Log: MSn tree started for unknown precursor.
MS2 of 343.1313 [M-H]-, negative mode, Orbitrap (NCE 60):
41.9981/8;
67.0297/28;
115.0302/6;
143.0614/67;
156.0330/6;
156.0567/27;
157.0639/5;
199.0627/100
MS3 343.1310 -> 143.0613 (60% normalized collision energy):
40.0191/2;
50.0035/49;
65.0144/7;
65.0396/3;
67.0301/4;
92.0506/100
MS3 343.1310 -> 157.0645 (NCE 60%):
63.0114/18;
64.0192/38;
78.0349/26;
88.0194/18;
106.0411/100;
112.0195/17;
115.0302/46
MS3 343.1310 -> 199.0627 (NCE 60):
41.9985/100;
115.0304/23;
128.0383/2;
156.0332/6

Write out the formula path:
C19H15N6O- -(C10H8N4O)-> C9H7N2-
C19H15N6O- -(C10H8N3O)-> C9H7N3-
C19H15N6O- -(C9H8N2)-> C10H7N4O-
Formula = C19H16N6O
Smiles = Cc1nc(-c2cccc(NC(=O)c3ccc(-n4ccnc4)cc3)c2)n[nH]1
